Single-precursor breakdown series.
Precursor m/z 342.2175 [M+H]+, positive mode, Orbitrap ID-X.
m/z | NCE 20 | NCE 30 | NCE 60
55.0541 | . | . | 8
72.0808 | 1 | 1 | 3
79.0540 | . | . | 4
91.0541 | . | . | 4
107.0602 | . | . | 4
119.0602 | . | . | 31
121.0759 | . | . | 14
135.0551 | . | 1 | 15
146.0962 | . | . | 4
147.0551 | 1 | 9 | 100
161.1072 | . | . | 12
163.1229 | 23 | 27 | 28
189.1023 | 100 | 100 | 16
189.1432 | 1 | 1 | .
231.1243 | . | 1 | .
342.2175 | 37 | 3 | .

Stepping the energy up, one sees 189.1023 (C11H13N2O+) lose its lead to 147.0551 (C8H7N2O+).
Fragments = 189.1023 C11H13N2O+; 163.1229 C10H15N2+; 161.1072 C10H13N2+; 147.0551 C8H7N2O+; 135.0551 C7H7N2O+; 121.0759 C7H9N2+; 119.0602 C7H7N2+
Formula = C20H27N3O2
Smiles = O=C(Nc1ccccc1N1CCCC1)NC1C2CCOC2C12CCC2
